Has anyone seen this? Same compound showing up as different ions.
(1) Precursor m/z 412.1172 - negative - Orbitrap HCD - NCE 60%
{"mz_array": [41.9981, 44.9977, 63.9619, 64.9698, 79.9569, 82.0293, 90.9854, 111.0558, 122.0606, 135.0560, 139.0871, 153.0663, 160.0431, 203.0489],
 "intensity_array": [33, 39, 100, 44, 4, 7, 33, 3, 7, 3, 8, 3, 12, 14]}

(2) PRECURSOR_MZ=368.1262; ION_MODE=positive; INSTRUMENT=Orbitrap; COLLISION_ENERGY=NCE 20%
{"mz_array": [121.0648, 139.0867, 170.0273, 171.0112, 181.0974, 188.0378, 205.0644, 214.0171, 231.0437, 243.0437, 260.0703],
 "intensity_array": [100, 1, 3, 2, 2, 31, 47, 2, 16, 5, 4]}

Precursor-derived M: 367.1190 from 412.1172 as [M+HCOO]-; 367.1189 from 368.1262 as [M+H]+.
Q: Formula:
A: C16H21N3O5S
Q: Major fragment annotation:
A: from the [M+H]+ precursor, 243.0437 C9H11N2O4S+; 231.0437 C8H11N2O4S+; 205.0644 C7H13N2O3S+; 188.0378 C7H10NO3S+; 121.0648 C8H9O+
Q: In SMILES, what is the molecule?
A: COc1ccc(CNC(=O)N2CC3(C2)C(C(N)=O)CCS3(=O)=O)cc1
Q: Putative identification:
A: N2-[(4-methoxyphenyl)methyl]-5,5-dioxo-5lambda6-thia-2-azaspiro[3.4]octane-2,8-dicarboxamide
